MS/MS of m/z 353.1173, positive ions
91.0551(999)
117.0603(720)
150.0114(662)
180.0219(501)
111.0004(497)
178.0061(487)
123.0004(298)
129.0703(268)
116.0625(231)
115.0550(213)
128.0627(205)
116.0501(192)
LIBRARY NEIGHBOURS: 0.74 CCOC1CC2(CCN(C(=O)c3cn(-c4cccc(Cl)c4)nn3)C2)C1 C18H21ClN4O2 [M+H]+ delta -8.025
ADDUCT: [M+H]+
NEUTRAL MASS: 352.1091
CANDIDATE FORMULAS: C19H19F3OS (-2.4 ppm), C18H22Cl2N2O (-2.5 ppm), C19H17ClN4O (+2.7 ppm); 102 CHNOPSFCl formulas within 10 ppm
FORMULA: C19H17ClN4O
FRAGMENTS: 129.0703 C10H9+; 111.0004 C6H4Cl+; 91.0551 C7H7+
SMILES: O=C(c1cn(-c2cccc(Cl)c2)nn1)N1CCC(c2ccccc2)C1
NAME: 1-(3-chlorophenyl)-4-(3-phenylpyrrolidine-1-carbonyl)-1H-1,2,3-triazole
INSTRUMENT: Bruker timsTOF Pro 2
COLLISION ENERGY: 60 eV
CCS: 188.6
